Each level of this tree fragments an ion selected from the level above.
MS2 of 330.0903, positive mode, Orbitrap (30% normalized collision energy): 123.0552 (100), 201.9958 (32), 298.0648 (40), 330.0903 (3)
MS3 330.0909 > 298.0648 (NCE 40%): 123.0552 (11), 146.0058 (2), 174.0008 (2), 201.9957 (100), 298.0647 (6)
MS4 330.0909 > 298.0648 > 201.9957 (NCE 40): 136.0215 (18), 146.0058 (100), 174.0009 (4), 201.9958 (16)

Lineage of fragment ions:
C16H16N3O3S+ -(CH4O)-> C15H12N3O2S+ -(C5H8N2)-> C10H4NO2S+
Q: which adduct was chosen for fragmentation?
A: [M+H]+
Q: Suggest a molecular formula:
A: C16H15N3O3S
Q: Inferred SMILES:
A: COC(=O)c1sc2ccccc2c1NC(=O)c1c(C)cnn1C
